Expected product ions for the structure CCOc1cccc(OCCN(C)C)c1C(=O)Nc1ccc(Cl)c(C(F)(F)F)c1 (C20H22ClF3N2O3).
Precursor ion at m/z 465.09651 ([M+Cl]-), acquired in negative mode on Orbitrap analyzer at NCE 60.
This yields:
strong (>30%): 108.02123 137.06038 [C8H9O2-]
medium (5-30%): 109.02927 120.04529 [C7H6NO-] 135.00812 165.02222 180.10179 193.99828 [C7H4ClF3N-] 219.97667 286.04996 318.04028
